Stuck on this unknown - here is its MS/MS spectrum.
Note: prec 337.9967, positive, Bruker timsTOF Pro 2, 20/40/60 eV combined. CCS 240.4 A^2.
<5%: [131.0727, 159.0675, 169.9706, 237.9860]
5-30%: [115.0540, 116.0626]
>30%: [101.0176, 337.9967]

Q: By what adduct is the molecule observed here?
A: [M+H]+
Q: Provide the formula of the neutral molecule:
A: C13H12BrN3OS
Q: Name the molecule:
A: N-[1-(3-bromophenyl)cyclopropyl]-4-methyl-1,2,3-thiadiazole-5-carboxamide
Q: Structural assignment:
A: s1nnc(C)c1C(=O)NC1(c2cccc(Br)c2)CC1
